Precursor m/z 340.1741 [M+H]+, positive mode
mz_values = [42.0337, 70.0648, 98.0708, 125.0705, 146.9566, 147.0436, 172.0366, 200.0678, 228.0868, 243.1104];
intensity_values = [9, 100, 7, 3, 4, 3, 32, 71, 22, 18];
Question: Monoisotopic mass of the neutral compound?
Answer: 339.1671
Question: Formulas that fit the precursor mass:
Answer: C10H22FN7O5 (+0.5 ppm), C16H20F3N5 (-0.8 ppm), C11H26N5O5P (-1.0 ppm), C12H26ClN5O4 (-1.5 ppm), C17H25NO6 (-4.0 ppm); 14 CHNOPSFCl formulas within 5 ppm
Question: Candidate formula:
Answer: C16H20F3N5
Question: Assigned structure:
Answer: Cc1nnc(CN2CCN(c3cccc(C(F)(F)F)c3)CC2)n1C
Question: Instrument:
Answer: Orbitrap ID-X
Question: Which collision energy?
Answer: NCE 60
